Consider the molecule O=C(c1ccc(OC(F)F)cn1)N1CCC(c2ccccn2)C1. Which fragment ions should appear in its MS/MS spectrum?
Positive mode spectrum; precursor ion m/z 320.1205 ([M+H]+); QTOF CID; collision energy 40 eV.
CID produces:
intense (above 30% of base peak): 144.0262 [C6H4F2NO+] / 172.0213 [C7H4F2NO2+]
moderate (5-30%): 117.0576 [C8H7N+] / 120.0811 [C8H10N+] / 130.0657 [C9H8N+] / 132.0814 / 150.0920
faint (below 5%): 94.0289 [C5H4NO+] / 119.0731 [C8H9N+] / 147.0922 [C9H11N2+]
CCS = 168.3
